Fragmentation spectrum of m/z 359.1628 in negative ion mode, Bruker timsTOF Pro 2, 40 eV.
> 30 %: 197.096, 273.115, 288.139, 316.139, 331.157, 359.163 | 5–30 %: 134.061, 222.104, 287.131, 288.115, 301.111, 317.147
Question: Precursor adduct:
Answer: [M-H]-
Question: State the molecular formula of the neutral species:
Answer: C20H20N6O
Question: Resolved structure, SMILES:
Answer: C(C)(=O)Nc1ccc(Nc2cc(C)nc3c4c(C)cc(C)nc4nn23)cc1
